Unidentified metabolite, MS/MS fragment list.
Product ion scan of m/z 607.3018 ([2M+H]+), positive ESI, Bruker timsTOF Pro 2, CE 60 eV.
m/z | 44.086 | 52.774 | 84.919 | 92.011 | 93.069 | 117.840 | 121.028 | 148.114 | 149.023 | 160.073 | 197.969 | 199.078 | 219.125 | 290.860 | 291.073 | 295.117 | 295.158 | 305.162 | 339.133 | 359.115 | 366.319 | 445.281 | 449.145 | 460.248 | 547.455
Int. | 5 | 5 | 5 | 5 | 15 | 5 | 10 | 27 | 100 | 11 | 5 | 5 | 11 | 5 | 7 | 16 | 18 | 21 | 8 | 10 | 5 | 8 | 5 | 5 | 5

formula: C17H21NO4
groups: carboxylic acid, amide, benzene ring, piperidine
smiles: O=C(O)c1cccc(C(=O)N2CCC(C3CCCO3)CC2)c1
